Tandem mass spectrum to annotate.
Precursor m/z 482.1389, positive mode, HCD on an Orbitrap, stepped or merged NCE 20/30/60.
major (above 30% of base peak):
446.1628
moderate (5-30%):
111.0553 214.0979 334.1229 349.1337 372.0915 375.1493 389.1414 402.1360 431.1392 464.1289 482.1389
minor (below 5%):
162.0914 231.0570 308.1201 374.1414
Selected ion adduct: [M+H]+. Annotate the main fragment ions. 464.1289 C24H20ClFN5O2+; 446.1628 C24H21FN5O3+; 431.1392 C23H18FN5O3+; 372.0915 C19H16ClFN3O2+; 111.0553 C5H7N2O+. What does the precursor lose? H2O (water) to 464.1289; ClH (hydrogen chloride) to 446.1628. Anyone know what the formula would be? C24H21ClFN5O3. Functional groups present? alcohol, methoxy, aniline nitrogen, benzene ring, morpholine, pyrimidine, aryl fluoride. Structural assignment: COc1ccc(C(O)c2cc(-c3ncnc4cc(N5CCOCC5)ccc34)c(F)cc2Cl)nn1. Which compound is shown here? nedisertib.
